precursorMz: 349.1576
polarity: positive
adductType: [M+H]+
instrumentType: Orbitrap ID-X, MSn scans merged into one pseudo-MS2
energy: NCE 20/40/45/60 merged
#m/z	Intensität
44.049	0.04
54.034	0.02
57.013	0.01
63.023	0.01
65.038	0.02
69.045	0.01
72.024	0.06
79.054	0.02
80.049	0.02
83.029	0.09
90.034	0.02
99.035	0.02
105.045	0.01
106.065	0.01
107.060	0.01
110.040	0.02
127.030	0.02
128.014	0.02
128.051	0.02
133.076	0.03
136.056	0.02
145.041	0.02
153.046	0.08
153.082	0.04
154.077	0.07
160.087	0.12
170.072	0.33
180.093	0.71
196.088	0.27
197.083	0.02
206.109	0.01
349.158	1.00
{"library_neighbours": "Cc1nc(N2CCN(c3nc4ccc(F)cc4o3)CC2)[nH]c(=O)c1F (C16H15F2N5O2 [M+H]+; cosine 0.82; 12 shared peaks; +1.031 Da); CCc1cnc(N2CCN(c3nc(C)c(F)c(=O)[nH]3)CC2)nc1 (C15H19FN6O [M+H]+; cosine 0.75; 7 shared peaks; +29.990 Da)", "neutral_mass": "348.1510", "candidate_formulas": "C12H25N6O2PS (+1.7 ppm), C15H22F2N2O5 (+1.9 ppm), C16H18F2N6O (-2.0 ppm), C19H25O4P (+3.7 ppm), C9H23F2N6O4P (+4.8 ppm); 35 CHNOPSFCl formulas within 5 ppm", "formula": "C16H18F2N6O", "fragments": "196.088 C9H11FN3O+; 180.093 C9H11FN3+; 170.072 C7H9FN3O+", "smiles": "Cc1nc(N2CCN(c3ncnc(C4CC4)c3F)CC2)[nH]c(=O)c1F", "name": "2-[4-(6-cyclopropyl-5-fluoropyrimidin-4-yl)piperazin-1-yl]-5-fluoro-6-methyl-3,4-dihydropyrimidin-4-one"}
